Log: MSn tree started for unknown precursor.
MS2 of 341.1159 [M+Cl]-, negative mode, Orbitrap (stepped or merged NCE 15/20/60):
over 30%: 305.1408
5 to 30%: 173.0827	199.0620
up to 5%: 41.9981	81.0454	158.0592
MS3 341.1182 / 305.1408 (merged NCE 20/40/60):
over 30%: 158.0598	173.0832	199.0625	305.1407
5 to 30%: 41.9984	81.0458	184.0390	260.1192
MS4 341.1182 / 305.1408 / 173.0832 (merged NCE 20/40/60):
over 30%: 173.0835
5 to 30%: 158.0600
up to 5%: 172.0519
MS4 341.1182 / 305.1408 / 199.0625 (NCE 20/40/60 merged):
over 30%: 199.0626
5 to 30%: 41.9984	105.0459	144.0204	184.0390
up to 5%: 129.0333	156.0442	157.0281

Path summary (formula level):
C18H18ClN4O-, minus ClH gives C18H17N4O-, minus C9H8O gives C9H9N4-
C18H18ClN4O-, minus ClH gives C18H17N4O-, minus C8H10 gives C10H7N4O-
So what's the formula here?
C18H18N4O
Structural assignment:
Cc1ccc(C)c(C(=O)Nc2ccc(-n3ccnc3C)nc2)c1
